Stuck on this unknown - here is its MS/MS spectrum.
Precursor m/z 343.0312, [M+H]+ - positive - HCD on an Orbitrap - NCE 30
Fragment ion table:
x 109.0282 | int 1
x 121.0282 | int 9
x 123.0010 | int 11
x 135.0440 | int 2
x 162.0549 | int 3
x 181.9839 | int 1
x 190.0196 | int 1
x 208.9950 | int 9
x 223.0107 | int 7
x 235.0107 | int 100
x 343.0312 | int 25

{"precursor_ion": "C15H11N4O2S2+", "formula": "C15H10N4O2S2", "smiles": "c1csc(-c2nn3c(C4COc5ccccc5O4)nnc3s2)c1"}
